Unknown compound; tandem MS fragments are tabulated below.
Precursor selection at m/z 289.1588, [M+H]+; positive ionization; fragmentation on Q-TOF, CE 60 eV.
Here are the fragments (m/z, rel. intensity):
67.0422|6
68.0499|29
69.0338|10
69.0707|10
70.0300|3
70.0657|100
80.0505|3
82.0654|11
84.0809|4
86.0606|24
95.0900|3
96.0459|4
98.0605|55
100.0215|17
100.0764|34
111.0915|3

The [M+H]+ assignment implies a neutral mass of 289.1588 - 1.0073 = 288.1515 Da.
Formula: C13H24N2O3S, +2.6 ppm, RDBE 3 (one of 18 candidates at 10 ppm).
Observed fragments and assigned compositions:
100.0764 C5H10NO+, loss of C8H15NO2S
98.0605 C5H8NO+, loss of C8H17NO2S
86.0606 C4H8NO+, loss of C9H17NO2S
70.0657 C4H8N+, loss of C9H17NO3S; pyrrolinium (proline/pyrrolidine immonium)
68.0499 C4H6N+, loss of C9H19NO3S
Substructures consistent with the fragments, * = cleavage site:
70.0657 *C1CCN(*)C1
68.0499 *C1CCN(*)C1
Final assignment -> 1-(2-cyclopentylethanesulfonyl)-N-methylpyrrolidine-3-carboxamide, C13H24N2O3S, CNC(=O)C1CCN(S(=O)(=O)CCC2CCCC2)C1
